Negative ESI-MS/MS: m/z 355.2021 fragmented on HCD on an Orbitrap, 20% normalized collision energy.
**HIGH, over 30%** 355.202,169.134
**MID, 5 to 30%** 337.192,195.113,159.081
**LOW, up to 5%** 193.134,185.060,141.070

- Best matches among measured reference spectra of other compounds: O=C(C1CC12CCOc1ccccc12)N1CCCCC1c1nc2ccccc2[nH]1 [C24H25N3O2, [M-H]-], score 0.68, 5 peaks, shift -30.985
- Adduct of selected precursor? [M-H]-
- Possible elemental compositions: C17H32F3O2P (+0.5 ppm), C11H26F2N8O3 (-0.6 ppm), C21H28N2O3 (-1.7 ppm), C21H31ClF2 (+3.2 ppm), C16H31F3N2OS (-4.3 ppm); 21 CHNOPSFCl formulas within 5 ppm
- what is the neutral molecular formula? C21H28N2O3
- Ion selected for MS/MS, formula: C21H27N2O3-
- MS2 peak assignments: 337.192 C21H25N2O2-; 169.134 C9H17N2O-; 159.081 C11H11O-
- Identify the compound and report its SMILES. CC1(C)CCC(NC(=O)C2CC23CCOc2ccccc23)(C(N)=O)CC1
